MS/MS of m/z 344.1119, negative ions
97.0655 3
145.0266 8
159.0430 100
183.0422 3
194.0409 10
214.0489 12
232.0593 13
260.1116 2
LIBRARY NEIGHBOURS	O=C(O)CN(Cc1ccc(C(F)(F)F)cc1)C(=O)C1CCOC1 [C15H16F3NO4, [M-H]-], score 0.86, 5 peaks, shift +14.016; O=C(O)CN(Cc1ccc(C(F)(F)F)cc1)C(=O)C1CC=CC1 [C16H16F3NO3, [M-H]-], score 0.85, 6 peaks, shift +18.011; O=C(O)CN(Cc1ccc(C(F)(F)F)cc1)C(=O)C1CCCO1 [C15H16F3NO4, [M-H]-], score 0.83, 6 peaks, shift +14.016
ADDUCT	[M-H]-
NEUTRAL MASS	345.1188
FORMULA	C16H18F3NO4
PRECURSOR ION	C16H17F3NO4-
FRAGMENTS	232.0593 C10H9F3NO2-, 214.0489 C10H7F3NO-, 159.0430 C8H6F3-
SMILES	O=C(O)CN(Cc1ccc(C(F)(F)F)cc1)C(=O)C1CCCOC1
NAME	2-[1-(oxan-3-yl)-N-{[4-(trifluoromethyl)phenyl]methyl}formamido]acetic acid
INSTRUMENT	Bruker timsTOF Pro 2
COLLISION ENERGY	40 eV
CCS	181.9
